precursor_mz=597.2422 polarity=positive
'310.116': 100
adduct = [2M+Na]+
formula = C15H17N3O3
fragments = 310.116 C15H17N3NaO3+
instrument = Bruker timsTOF Pro 2
collision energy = 20 eV
ccs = 234.3
